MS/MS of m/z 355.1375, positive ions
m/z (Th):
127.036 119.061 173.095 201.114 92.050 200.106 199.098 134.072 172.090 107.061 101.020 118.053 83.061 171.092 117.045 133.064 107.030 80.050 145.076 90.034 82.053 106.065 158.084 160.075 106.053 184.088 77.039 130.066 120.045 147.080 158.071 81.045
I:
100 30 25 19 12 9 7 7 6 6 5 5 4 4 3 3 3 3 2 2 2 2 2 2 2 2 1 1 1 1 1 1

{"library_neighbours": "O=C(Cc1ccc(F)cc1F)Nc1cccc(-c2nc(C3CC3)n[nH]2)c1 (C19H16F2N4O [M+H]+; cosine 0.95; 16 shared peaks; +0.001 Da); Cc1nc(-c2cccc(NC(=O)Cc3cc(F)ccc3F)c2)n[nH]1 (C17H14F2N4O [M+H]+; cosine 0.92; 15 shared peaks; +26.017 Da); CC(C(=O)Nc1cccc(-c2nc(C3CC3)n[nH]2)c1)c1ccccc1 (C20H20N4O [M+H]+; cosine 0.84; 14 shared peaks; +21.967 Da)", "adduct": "[M+H]+", "formula": "C19H16F2N4O", "smiles": "O=C(Cc1c(F)cccc1F)Nc1cccc(-c2nc(C3CC3)n[nH]2)c1", "name": "N-[3-(3-cyclopropyl-1H-1,2,4-triazol-5-yl)phenyl]-2-(2,6-difluorophenyl)acetamide", "instrument": "Bruker timsTOF Pro 2", "collision_energy": "60 eV", "ccs": "190.3"}
